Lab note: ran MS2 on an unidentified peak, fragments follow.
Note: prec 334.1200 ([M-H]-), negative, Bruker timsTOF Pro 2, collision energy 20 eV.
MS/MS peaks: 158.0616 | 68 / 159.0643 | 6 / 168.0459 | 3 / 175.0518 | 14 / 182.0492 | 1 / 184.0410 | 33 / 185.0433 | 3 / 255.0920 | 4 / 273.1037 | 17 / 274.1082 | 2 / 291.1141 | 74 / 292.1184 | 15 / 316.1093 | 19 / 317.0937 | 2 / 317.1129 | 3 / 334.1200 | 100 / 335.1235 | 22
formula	C19H17N3O3
smiles	NC(=O)C(NC(=O)Cc1cc2ccccc2[nH]c1=O)c1ccccc1
